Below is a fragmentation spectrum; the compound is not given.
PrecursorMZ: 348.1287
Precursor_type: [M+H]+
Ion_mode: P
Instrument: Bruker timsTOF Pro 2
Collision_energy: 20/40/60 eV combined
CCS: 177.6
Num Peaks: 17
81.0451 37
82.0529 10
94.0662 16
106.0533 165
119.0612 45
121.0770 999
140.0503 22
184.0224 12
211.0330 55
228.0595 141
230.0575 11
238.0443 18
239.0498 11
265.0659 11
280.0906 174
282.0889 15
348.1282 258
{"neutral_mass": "347.1205", "precursor_ion": "C19H18N5S+", "fragments": "280.0906 C16H14N3S+; 121.0770 C7H9N2+; 106.0533 C6H6N2+", "formula": "C19H17N5S", "rdbe": "14", "groups": "aniline nitrogen, benzene ring, pyrrolidine, thiophene, imidazole, pyrimidine", "smiles": "c1(-c2csc3ncnc(N4CCCC4c4ncc[nH]4)c23)ccccc1"}
